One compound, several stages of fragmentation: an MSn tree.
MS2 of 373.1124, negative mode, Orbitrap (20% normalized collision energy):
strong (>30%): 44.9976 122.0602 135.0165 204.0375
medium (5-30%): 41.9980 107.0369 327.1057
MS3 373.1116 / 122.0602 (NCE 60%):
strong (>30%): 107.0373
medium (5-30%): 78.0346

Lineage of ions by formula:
C15H16F3N4O4-, minus C8H8F3N3O3 gives C7H8NO-
Q: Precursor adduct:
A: [M+HCOO]-
Q: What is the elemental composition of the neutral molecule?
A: C14H15F3N4O2
Q: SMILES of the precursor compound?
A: COc1cccc(NC(=O)NCCn2ccc(C(F)(F)F)n2)c1
